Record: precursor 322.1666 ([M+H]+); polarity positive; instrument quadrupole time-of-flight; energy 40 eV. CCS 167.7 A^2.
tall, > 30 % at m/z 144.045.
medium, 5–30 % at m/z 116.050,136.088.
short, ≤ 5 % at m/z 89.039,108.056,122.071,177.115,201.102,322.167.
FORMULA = C18H19N5O
SMILES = N#CCc1cccc(C(=O)N2CCCN(c3cccnn3)CC2)c1
NAME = 2-{3-[4-(pyridazin-3-yl)-1,4-diazepane-1-carbonyl]phenyl}acetonitrile
